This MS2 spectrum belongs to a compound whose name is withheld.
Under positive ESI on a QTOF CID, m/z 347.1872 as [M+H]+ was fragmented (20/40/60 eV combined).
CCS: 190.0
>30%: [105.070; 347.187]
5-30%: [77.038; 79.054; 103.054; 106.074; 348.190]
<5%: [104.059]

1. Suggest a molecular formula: C21H22N4O
2. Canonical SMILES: C(CC)Cc1nc2c3ccccc3n(Cc3cccc(C)c3)c(=O)n2n1
3. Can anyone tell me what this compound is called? 2-butyl-6-[(3-methylphenyl)methyl]-5H,6H-[1,2,4]triazolo[1,5-c]quinazolin-5-one
